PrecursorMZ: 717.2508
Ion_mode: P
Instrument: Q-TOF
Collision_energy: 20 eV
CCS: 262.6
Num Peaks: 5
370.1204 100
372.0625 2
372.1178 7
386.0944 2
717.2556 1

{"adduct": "[2M+Na]+", "formula": "C17H21N3O3S"}
